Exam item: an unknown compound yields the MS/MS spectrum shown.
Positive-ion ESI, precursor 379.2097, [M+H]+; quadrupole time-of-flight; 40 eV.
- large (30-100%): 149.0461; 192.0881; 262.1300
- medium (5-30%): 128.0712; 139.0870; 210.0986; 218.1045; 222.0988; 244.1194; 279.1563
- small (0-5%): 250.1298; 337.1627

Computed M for [M+H]+: 379.2097 - 1.0073 = 378.2024
Of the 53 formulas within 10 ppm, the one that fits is C17H26N6O4 (+2.3 ppm, RDBE 8).
Given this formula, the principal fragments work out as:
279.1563 C12H19N6O2+, loss of C5H8O2
262.1300 C12H16N5O2+, loss of C5H11NO2
244.1194 C12H14N5O+, loss of C5H13NO3
192.0881 C8H10N5O+, loss of C9H17NO3
149.0461 C6H5N4O+, loss of C11H22N2O3
Bond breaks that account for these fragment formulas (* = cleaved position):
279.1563 *NCC1(C)CN(c2nc3c(cnn3C)c(=O)[nH]2)CCO1
262.1300 *CC1(C)CN(c2nc3c(cnn3C)c(=O)[nH]2)CCO1
149.0461 *c1nc2c(cnn2C)c(=O)[nH]1
Annotation: CC(C)OCC(=O)NCC1(C)CN(c2nc3c(cnn3C)c(=O)[nH]2)CCO1, C17H26N6O4
